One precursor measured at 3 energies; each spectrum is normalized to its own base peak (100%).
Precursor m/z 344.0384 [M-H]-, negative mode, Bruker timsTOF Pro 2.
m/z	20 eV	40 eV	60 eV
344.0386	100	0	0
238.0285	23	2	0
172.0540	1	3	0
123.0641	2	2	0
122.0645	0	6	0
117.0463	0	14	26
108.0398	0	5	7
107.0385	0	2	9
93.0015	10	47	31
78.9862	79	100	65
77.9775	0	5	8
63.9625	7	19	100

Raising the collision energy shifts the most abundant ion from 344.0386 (C12H14N3O5S2-) to 63.9625 (O2S-).
{"formula": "C12H15N3O5S2", "smiles": "CS(=O)(=O)CCNC(=O)c1nc(S(C)(=O)=O)n2ccccc12", "name": "3-methanesulfonyl-N-(2-methanesulfonylethyl)imidazo[1,5-a]pyridine-1-carboxamide"}
